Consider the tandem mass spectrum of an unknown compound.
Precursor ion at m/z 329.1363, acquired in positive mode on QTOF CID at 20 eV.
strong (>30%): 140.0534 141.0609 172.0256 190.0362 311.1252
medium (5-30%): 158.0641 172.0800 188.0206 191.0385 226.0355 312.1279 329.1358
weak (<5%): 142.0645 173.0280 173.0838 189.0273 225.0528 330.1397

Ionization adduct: [M+H]+. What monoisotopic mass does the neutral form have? 328.1279. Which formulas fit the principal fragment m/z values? 311.1252 C15H23N2OS2+; 190.0362 C7H12NOS2+; 188.0206 C7H10NOS2+; 172.0800 C8H14NOS+; 172.0256 C7H10NS2+; 158.0641 C7H12NOS+; 141.0609 C7H11NS+; 140.0534 C7H10NS+. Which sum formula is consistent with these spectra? C15H24N2O2S2. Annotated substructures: amide; thiazole. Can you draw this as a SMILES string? CC(C)c1nc(CS(=O)C(C)C(=O)NC2CCCC2)cs1.
